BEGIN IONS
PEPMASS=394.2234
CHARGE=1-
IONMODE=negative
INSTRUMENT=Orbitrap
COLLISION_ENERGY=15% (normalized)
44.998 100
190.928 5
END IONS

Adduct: [M+HCOO]-
Formula: C20H31NO4
Groups: amide, benzene ring
Smiles: C(C)Oc1cc(C(=O)NC2CCCCC2C)cc(OCC)c1OCC
